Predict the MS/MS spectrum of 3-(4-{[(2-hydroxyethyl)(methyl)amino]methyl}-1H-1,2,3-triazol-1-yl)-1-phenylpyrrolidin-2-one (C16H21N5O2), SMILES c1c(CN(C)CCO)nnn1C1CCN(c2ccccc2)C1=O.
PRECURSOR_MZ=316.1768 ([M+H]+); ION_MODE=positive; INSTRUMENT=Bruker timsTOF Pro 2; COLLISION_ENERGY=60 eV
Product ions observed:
77.039 100 C6H5+
79.055 7 C6H7+
80.050 6
82.066 6
83.061 6
86.061 6 C4H8NO+
88.076 23 C4H10NO+
91.055 18 C7H7+
93.058 9 C6H7N+
94.065 7 C6H8N+
100.076 10
104.050 63 C7H6N+
105.070 9 C8H9+
106.066 46 C7H8N+
115.054 24 C9H7+
117.058 67 C8H7N+
130.066 23 C9H8N+
132.045 23 C8H6NO+
132.082 26 C9H10N+
160.076 20 C10H10NO+
CCS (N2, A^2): 178.6
